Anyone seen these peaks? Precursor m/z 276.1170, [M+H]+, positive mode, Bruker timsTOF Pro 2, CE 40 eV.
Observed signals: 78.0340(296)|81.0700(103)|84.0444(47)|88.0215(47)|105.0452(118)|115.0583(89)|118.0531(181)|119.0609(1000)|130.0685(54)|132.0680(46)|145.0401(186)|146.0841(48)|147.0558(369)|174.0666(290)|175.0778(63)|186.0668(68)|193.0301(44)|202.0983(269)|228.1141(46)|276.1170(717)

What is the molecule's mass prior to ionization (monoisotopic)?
275.1092
Can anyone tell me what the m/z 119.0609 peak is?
C7H7N2+
Top-ranked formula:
C14H17N3OS
Ring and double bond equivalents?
8
Title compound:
4-{imidazo[1,2-a]pyridine-3-carbonyl}-2,6-dimethylthiomorpholine
What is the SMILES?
CC1CN(C(=O)c2cnc3ccccn23)CC(C)S1
